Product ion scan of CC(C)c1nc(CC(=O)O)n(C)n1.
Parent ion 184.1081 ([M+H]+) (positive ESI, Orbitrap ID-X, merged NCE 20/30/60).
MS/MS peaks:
138.1024  1.000
184.1082  0.787
54.0336  0.204
96.0804  0.107
69.0444  0.077
42.0337  0.037
70.0648  0.024
68.0491  0.023
123.0788  0.020
